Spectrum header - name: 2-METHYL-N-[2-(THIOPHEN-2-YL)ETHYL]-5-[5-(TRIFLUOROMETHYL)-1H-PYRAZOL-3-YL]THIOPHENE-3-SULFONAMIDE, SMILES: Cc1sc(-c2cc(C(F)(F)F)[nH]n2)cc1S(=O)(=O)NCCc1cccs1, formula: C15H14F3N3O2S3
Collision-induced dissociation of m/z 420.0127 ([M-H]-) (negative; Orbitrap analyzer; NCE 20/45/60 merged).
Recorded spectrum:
pic 64.9697 / 323 HO2S-, pic 124.0221 / 999, pic 159.0164 / 76, pic 180.9920 / 95, pic 190.0002 / 103 C6H8NO2S2-, pic 197.0320 / 110, pic 198.0403 / 145, pic 229.0045 / 295 C9H4F3N2S-, pic 230.0124 / 729, pic 231.0203 / 947, pic 244.0156 / 135, pic 244.9987 / 83, pic 246.0318 / 78, pic 309.9938 / 613 C9H7F3N3O2S2-, pic 321.9938 / 146 C10H7F3N3O2S2-, pic 420.0132 / 913 C15H13F3N3O2S3-
